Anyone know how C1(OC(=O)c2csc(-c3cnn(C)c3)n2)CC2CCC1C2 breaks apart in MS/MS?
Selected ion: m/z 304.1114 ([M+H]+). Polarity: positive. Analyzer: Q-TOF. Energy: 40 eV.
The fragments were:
67.0542 10
93.0700 7
95.0856 100
120.0558 23
164.0281 14
192.0229 88
194.0202 6
210.0338 2
CCS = 175.9
